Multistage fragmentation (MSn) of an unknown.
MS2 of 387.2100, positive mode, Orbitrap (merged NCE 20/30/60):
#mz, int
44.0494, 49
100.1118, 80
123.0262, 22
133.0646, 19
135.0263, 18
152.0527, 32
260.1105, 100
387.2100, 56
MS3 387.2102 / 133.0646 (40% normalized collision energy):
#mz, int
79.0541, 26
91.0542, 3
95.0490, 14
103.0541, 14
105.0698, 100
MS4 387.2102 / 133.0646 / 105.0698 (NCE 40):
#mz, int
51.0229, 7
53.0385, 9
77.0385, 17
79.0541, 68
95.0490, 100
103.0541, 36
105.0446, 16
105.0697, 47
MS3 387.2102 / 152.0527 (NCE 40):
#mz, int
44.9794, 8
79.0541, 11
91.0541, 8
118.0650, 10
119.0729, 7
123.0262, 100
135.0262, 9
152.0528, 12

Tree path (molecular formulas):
C22H31N2O2S+, minus C13H22N2OS gives C9H9O+, minus CO gives C8H9+
C22H31N2O2S+, minus C14H21NO2 gives C8H10NS+
1. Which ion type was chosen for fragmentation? [M+H]+
2. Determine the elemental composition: C22H30N2O2S
3. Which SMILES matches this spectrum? CCC(C)CNCC(=O)N1CCc2sccc2C1COc1cccc(C)c1
4. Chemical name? RU-SKI 43
